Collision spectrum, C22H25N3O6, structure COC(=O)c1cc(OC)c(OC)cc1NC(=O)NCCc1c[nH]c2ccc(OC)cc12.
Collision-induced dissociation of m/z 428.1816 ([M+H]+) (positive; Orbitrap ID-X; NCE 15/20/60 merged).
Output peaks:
mz | Abundance | ion
125.0593 | 8 | 
152.0702 | 35 | C8H10NO2+
159.0671 | 5 | C10H9NO+
174.0907 | 16 | C11H12NO+
180.0653 | 100 | C9H10NO3+
206.0446 | 3 | C10H8NO4+
212.0917 | 88 | C10H14NO4+
217.0972 | 15 | C12H13N2O2+
